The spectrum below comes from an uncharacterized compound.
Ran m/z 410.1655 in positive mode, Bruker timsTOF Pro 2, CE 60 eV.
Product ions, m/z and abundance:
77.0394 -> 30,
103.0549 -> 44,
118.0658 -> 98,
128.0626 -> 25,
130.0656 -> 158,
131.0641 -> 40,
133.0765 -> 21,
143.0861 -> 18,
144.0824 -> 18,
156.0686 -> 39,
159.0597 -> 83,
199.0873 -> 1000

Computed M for [M+H]+: 410.1655 - 1.0073 = 409.1582
Taking C21H23N5O2S from the 139 candidates at 10 ppm (+2.4 ppm error, RDBE 13).
Explained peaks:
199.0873 C12H11N2O+, loss of C9H13N3OS
156.0686 C10H8N2+, loss of C11H16N3O2S
77.0394 C6H5+, loss of C15H19N5O2S; phenyl
Matched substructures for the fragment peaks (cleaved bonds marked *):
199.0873 *C(=O)c1c(C)nn(-c2ccccc2)c1C
77.0394 *c1ccccc1
It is 1-(3,5-dimethyl-1-phenyl-1H-pyrazole-4-carbonyl)-N-(1,3-thiazol-2-yl)piperidine-3-carboxamide, C21H23N5O2S; SMILES string Cc1nn(-c2ccccc2)c(C)c1C(=O)N1CCCC(C(=O)Nc2nccs2)C1.
